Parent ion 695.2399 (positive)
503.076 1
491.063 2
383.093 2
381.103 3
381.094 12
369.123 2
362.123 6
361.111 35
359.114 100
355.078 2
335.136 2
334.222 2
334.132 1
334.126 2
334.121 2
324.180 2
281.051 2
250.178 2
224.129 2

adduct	[2M+Na]+
neutral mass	336.1241
formula	C17H21ClN2O3
smiles	O=C(O)C1CCN(C(=O)NCC(c2ccc(Cl)cc2)C2CC2)C1
name	1-{[2-(4-chlorophenyl)-2-cyclopropylethyl]carbamoyl}pyrrolidine-3-carboxylic acid
instrument	Bruker timsTOF Pro 2
collision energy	40 eV
ccs	250.6
